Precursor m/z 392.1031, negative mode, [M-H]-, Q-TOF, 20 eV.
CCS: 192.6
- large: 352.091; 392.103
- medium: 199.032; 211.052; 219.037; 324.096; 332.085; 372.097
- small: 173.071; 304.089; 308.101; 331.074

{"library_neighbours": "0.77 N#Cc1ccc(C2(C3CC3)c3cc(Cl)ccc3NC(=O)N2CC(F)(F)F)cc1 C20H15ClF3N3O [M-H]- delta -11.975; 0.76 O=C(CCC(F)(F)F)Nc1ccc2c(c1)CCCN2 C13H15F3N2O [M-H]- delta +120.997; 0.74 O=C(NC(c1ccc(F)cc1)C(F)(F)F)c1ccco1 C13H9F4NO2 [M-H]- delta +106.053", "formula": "C19H15F4N3O2", "fragments": "372.097 C19H13F3N3O2-; 352.091 C19H12F2N3O2-; 332.085 C19H11FN3O2-; 304.089 C18H11FN3O-; 211.052 C12H7N2O2-", "groups": "amide, benzene ring, pyrazole, trifluoromethyl, aryl fluoride", "smiles": "Cc1ccc(-n2[nH]c(C(=O)NC(c3ccc(F)cc3)C(F)(F)F)cc2=O)cc1"}
